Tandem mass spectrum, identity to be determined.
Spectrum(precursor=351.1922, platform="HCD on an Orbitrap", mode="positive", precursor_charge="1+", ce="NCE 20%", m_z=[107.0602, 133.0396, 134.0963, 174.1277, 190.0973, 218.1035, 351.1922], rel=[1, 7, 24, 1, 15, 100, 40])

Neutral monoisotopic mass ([M+H]+): 351.1922 - 1.0073 = 350.1849 Da
The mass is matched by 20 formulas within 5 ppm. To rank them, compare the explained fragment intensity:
C19H22N6O -1.7 ppm, 100%
C11H24ClFN10 -2.5 ppm, 100%
C16H23FN6O2 -4.9 ppm, 100%
C19H30N2S2 -0.3 ppm, 85%
Equal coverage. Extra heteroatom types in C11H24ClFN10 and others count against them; C19H22N6O stands (-1.7 ppm, RDBE 12).
Sub-formulas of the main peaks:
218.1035 C10H12N5O+, loss of C9H11N
134.0963 C9H12N+, loss of C10H11N5O
Hence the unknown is CC(CNC(=O)c1cnc2c(c1)nnn2C)N1CCc2ccccc2C1, corresponding to C19H22N6O.
